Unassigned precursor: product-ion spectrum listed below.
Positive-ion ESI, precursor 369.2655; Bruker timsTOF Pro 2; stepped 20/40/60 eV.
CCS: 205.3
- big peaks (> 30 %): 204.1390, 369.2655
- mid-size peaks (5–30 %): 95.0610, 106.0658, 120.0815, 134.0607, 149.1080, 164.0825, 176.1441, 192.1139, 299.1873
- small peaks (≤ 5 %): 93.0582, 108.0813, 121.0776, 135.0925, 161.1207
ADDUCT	[M+H]+
FORMULA	C22H32N4O
SMILES	N(CC(C)(C)C)c1cccc(C(=O)N2CCC(c3c[nH]nc3C)CC2)c1C
